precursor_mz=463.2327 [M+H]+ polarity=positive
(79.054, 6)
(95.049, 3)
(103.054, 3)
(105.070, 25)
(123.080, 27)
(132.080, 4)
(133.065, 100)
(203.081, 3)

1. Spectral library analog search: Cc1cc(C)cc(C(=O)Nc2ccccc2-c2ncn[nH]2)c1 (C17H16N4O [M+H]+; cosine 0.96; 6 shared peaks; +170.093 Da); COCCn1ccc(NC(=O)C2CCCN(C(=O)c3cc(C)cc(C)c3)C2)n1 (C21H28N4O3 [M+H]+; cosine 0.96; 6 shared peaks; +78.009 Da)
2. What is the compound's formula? C26H30N4O4
3. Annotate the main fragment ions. 133.065 C9H9O+, 132.080 C9H10N+, 105.070 C8H9+, 103.054 C8H7+, 79.054 C6H7+
4. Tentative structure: Cc1cc(C)cc(C(=O)N2CCCC(C(=O)NCc3cccc(C4(C)NC(=O)NC4=O)c3)C2)c1
5. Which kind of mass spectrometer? Orbitrap ID-X
6. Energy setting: 60% (normalized)
